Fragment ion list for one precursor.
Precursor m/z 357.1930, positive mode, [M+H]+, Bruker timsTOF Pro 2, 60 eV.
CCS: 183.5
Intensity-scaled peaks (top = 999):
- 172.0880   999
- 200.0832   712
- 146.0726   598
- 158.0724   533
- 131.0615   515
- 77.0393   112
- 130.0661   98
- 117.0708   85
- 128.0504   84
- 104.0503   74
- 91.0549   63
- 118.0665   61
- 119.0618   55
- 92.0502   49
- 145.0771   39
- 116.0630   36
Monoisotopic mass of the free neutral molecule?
356.1848
Which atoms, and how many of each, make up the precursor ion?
C19H25N4O3+
Give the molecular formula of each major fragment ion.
200.0832 C11H10N3O+; 172.0880 C10H10N3+; 158.0724 C9H8N3+; 146.0726 C8H8N3+; 130.0661 C9H8N+; 128.0504 C9H6N+; 104.0503 C7H6N+; 77.0393 C6H5+
Annotation, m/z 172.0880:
C10H10N3+
The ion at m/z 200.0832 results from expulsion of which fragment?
C8H15NO2
Substructure-indicative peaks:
77.0393 = phenyl
From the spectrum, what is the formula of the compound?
C19H24N4O3
Hydrogen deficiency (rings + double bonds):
10
Functional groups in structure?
carboxylic acid; amide; benzene ring; piperidine
Tentative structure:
O=C(O)CCC1CCCN(C(=O)CCc2nncn2-c2ccccc2)C1
Name:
3-{1-[3-(4-phenyl-4H-1,2,4-triazol-3-yl)propanoyl]piperidin-3-yl}propanoic acid
